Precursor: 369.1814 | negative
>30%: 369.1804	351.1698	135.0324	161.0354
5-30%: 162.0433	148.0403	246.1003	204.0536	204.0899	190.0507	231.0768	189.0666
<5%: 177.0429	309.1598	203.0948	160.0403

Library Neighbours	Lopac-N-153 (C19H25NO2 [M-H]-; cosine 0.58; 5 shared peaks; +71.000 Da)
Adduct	[M-H]-
Formula	C21H26N2O4
Fragments	351.1698 C21H23N2O3-, 161.0354 C8H5N2O2-, 135.0324 C7H5NO2-
Smiles	Cc1ccccc1CC(C)(C)NCC(O)c1ccc(O)c2c1OCC(=O)N2
Instrument	Orbitrap ID-X, MSn scans merged into one pseudo-MS2
Collision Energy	stepped or merged NCE 20/30/40/60
